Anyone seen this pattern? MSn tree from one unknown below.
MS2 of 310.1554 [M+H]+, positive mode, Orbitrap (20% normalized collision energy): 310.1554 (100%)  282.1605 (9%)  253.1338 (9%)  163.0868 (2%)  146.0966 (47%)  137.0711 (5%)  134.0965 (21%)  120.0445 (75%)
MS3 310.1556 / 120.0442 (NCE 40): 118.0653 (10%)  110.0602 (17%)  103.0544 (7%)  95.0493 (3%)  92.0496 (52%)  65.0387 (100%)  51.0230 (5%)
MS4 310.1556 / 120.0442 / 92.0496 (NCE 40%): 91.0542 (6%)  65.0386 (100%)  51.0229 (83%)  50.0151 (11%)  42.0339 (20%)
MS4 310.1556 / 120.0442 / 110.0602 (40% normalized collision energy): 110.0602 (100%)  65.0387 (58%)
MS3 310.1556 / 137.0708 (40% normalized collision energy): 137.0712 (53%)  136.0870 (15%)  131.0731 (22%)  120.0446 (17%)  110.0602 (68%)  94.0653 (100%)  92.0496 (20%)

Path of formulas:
C18H20N3O2+, minus C11H14N2O gives C7H6NO+, minus CO gives C6H6N+
C18H20N3O2+, minus C11H11NO gives C7H9N2O+
- From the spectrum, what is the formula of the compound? C18H19N3O2
- Suggested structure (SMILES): c1cc(C)ncc1C(=O)N1CCN(c2ccc(C)cc2)C(=O)C1
